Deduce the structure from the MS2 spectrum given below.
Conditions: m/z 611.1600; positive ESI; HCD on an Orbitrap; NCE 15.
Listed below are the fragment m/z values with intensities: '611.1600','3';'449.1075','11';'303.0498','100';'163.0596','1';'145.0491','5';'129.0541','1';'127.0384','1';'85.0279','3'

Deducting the [M+H]+ adduct from the precursor gives 611.1600 - 1.0073 = 610.1527 Da.
With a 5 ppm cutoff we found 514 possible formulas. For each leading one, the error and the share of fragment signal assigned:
C21H31FN6O10S2 0.0 ppm, 98%
C25H26N10O5S2 -0.3 ppm, 97%
C33H32Cl2O7 +0.4 ppm, 97%
C30H20F2N8O5 +0.4 ppm, 98%
C27H30O16 -1.1 ppm, 97%
Equal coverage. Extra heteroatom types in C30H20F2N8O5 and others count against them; C27H30O16 stands (-1.1 ppm, RDBE 13).
Sub-formulas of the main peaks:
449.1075 C21H21O11+, loss of an anhydrohexose (C6H10O5)
303.0498 C15H11O7+, loss of C12H20O9
145.0491 C6H9O4+, loss of C21H22O12
npclassifier: Shikimates and Phenylpropanoids; Flavonoids
Identification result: Rhodiosin (C27H30O16) with SMILES C(O)C1OC(OC2C(O)C(C)OC(Oc3cc(O)c4c(=O)c(O)c(-c5ccc(O)cc5)oc4c3O)C2O)C(O)C(O)C1O.
Note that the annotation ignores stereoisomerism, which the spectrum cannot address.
